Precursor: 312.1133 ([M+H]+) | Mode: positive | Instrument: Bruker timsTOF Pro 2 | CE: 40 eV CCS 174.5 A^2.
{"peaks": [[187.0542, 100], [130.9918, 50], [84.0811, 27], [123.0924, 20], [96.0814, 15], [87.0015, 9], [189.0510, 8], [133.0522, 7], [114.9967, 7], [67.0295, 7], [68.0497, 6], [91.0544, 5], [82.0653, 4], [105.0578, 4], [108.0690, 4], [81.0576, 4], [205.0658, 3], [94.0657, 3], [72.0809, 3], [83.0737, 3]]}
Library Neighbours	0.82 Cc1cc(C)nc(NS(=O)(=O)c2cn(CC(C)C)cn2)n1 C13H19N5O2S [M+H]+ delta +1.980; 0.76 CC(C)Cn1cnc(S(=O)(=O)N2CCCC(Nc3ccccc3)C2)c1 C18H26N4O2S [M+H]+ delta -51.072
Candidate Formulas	C20H13N3O (+0.5 ppm), C12H17N5O3S (+2.6 ppm), C11H22ClN3O3S (-3.3 ppm), C8H16F2N7O2P (-3.5 ppm), C15H19FNO3P (-8.5 ppm); 40 CHNOPSFCl formulas within 10 ppm
Formula	C12H17N5O3S
Fragments	187.0542 C7H11N2O2S+; 130.9918 C3H3N2O2S+; 123.0924 C7H11N2+
Groups	sulfonamide; imidazole
Smiles	CC(C)Cn1cnc(S(=O)(=O)Nc2noc(C3CC3)n2)c1
